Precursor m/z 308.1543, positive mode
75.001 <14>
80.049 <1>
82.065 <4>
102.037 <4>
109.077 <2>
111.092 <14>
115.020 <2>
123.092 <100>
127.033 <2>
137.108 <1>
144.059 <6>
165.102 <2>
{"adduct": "[M+H]+", "neutral_mass": "307.1467", "formula": "C14H21N5OS", "fragments": "144.059 C5H10N3S+, 123.092 C7H11N2+, 111.092 C6H11N2+", "smiles": "CCCc1nnc(NC(=O)CCc2c(C)nn(C)c2C)s1", "instrument": "Bruker timsTOF Pro 2", "collision_energy": "60 eV", "ccs": "170.7"}
